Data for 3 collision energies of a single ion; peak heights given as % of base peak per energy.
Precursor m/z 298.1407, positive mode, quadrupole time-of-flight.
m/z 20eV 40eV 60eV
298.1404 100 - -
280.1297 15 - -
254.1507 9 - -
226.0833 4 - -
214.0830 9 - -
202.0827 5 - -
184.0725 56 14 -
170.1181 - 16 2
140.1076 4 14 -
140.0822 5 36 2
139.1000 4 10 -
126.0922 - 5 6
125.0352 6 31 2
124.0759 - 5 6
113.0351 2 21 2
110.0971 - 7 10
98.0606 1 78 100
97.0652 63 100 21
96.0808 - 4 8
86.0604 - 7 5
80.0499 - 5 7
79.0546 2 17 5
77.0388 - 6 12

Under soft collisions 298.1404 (C13H20N3O5+) leads; under hard collisions 98.0606 (C5H8NO+) leads.
Ion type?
[M+H]+
Can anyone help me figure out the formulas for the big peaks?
280.1297 C13H18N3O4+, 184.0725 C7H10N3O3+, 170.1181 C9H16NO2+, 140.1076 C8H14NO+, 140.0822 C6H10N3O+, 125.0352 C5H5N2O2+, 113.0351 C4H5N2O2+, 98.0606 C5H8NO+
Formula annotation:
C13H19N3O5
Structure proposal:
Cc1nn(CC(=O)N2CCOC(C3CCCO3)C2)c(=O)o1
